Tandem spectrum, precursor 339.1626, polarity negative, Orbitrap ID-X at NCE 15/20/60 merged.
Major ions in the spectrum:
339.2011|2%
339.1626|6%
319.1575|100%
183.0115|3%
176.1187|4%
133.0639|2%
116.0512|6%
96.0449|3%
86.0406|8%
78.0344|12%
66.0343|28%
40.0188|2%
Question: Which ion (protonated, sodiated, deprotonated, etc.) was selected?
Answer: [M-H]-
Question: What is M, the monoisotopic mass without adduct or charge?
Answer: 340.1711
Question: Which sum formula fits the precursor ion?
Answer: C16H21F2N4O2-
Question: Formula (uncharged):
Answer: C16H22F2N4O2
Question: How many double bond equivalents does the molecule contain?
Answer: 7
Question: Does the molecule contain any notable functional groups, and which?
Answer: urea; pyridine; piperidine
Question: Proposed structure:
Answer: O=C(Nc1ccc(N2CCCCC2)nc1)N1CCOCC(F)(F)C1
